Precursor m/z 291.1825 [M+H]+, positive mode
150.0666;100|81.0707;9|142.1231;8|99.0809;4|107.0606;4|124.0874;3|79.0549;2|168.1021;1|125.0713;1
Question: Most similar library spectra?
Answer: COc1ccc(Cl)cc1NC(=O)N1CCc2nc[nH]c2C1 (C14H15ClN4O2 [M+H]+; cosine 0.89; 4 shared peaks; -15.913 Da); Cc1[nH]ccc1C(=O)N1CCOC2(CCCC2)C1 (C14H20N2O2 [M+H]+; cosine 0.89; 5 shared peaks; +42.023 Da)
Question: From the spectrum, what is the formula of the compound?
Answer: C15H22N4O2
Question: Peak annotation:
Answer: 150.0666 C7H8N3O+; 142.1231 C8H16NO+; 81.0707 C6H9+
Question: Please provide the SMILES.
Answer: C1CN(C(=O)Nc2cc(C)c(C)nn2)CC2(CCCC2)O1
Question: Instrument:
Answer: Bruker timsTOF Pro 2
Question: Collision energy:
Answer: 40 eV
Question: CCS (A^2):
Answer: 172.2
